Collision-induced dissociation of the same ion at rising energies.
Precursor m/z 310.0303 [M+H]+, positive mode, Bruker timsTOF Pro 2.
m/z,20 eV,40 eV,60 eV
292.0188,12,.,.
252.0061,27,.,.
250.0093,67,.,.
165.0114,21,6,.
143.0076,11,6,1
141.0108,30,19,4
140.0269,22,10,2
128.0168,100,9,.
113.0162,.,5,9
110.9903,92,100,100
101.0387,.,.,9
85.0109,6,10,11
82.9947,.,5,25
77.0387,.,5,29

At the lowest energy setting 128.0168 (C5H6NOS+) is the base peak; at the highest, 110.9903 (C5H3OS+) is.
Question: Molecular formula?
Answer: C14H12ClNO3S
Question: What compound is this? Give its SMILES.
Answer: O=C(O)CC(NC(=O)c1ccsc1)c1ccccc1Cl
Question: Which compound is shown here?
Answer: 3-(2-chlorophenyl)-3-[(thiophen-3-yl)formamido]propanoic acid
